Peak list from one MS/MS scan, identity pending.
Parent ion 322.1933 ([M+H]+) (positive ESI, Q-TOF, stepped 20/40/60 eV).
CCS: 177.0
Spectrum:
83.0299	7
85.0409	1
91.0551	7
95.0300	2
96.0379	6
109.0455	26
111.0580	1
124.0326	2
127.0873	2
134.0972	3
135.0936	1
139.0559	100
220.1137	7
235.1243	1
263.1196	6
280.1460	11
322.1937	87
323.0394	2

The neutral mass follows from [M+H]+ as 322.1933 - 1.0073 = 321.1860 Da.
Taking C17H24FN3O2 from the 17 candidates at 10 ppm (+2.4 ppm error, RDBE 7).
Product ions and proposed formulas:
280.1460 C14H19FN3O2+, loss of propene (C3H6)
220.1137 C13H15FNO+, loss of C4H10N2O
139.0559 C8H8FO+, loss of C9H17N3O
109.0455 C7H6F+, loss of C10H19N3O2; fluorobenzyl
83.0299 C5H4F+, loss of C12H21N3O2
Give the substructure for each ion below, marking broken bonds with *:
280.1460 *N1C(=O)NC2CN(Cc3cc(F)cc(OC)c3)CCC21
220.1137 *C1CCN(Cc2cc(F)cc(OC)c2)CC1*
139.0559 *Cc1cc(F)cc(OC)c1
109.0455 *Cc1cc(*)cc(F)c1
Compound: (3aR,7aS)-5-[(3-fluoro-5-methoxyphenyl)methyl]-1-(propan-2-yl)-octahydro-1H-imidazo[4,5-c]pyridin-2-one. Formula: C17H24FN3O2. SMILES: O=C1NC2CN(Cc3cc(F)cc(OC)c3)CCC2N1C(C)C.
